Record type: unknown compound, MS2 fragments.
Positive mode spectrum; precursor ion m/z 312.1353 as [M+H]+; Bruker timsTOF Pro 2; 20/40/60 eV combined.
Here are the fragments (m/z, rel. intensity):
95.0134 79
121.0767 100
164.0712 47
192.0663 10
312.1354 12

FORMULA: C17H17N3O3
NAME: 1-(furan-2-carbonyl)-2-{1H,2H,3H-pyrrolo[3,2-c]pyridine-1-carbonyl}pyrrolidine
SMILES: O=C(C1CCCN1C(=O)c1ccco1)N1CCc2cnccc21
